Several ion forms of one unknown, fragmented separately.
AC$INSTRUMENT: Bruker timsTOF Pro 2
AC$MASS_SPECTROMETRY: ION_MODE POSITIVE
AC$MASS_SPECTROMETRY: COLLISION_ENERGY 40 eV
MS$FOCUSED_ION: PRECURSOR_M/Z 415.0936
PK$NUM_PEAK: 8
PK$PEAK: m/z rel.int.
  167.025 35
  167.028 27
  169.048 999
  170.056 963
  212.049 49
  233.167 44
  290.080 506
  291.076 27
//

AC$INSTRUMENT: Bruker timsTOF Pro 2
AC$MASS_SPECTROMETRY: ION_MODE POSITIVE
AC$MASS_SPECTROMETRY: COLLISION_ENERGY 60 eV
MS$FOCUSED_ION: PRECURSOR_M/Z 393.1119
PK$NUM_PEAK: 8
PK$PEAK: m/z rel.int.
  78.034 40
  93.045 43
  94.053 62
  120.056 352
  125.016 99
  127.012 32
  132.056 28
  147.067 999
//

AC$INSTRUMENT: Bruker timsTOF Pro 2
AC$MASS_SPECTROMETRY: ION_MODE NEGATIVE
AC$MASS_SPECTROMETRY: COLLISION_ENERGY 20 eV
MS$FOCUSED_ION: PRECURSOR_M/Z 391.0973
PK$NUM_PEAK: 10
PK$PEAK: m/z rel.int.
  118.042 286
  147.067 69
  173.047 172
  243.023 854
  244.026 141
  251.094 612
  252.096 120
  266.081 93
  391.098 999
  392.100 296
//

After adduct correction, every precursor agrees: 392.1044 from 415.0936 as [M+Na]+; 392.1046 from 393.1119 as [M+H]+; 392.1046 from 391.0973 as [M-H]-.
{"formula": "C21H17ClN4O2", "fragments": "from the [M+H]+ precursor, 147.067 C7H7N4+, 125.016 C7H6Cl+, 120.056 C6H6N3+", "smiles": "O=C(NCc1nnc2ccccn12)c1ccccc1OCc1ccc(Cl)cc1"}
